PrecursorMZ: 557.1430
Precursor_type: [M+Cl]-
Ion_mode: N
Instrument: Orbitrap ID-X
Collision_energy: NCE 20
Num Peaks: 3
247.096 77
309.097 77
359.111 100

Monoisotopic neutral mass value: 522.1737. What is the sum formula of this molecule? C25H30O12. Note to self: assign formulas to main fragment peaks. 309.097 C15H17O7-. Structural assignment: COC(=O)c1c(C)cc(OC(=O)c2c(C)cc(OC)cc2OC)cc1OC1OC(CO)C(O)C(O)C1O.
